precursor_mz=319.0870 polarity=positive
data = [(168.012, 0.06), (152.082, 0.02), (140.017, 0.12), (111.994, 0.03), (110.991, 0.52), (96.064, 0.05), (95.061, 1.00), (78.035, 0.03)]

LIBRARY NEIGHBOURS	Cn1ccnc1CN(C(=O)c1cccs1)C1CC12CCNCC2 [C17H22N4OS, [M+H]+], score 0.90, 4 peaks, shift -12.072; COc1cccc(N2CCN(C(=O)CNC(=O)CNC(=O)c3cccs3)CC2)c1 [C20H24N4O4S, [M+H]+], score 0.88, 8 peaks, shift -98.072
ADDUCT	[M+H]+
FORMULA	C14H14N4O3S
SMILES	O=C(CNC(=O)c1cccs1)NCC(=O)Nc1ccncc1
INSTRUMENT	Bruker timsTOF Pro 2
COLLISION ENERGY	40 eV
CCS	173.0
